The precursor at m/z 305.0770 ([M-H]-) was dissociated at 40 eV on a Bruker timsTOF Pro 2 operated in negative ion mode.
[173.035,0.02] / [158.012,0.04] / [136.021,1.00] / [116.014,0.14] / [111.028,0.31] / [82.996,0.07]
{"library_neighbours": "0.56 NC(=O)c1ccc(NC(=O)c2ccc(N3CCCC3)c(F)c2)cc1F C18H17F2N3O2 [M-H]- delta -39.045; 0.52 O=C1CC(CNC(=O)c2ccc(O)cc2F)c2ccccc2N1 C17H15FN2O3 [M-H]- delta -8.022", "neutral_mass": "306.0838", "candidate_formulas": "C15H15FN2O2S (+1.5 ppm), C14H14N2O6 (-3.0 ppm), C8H20Cl2N4O4 (-6.2 ppm), C15H12F2N2O3 (+8.7 ppm); 60 CHNOPSFCl formulas within 10 ppm", "formula": "C15H15FN2O2S", "fragments": "158.012 C8H2N2O2-; 136.021 C7H3FNO-; 116.014 C7H2NO-; 111.028 C6H7S-; 82.996 C4H3S-", "smiles": "CCc1ccsc1C(=O)Nc1ccc(F)c(C(=O)NC)c1"}
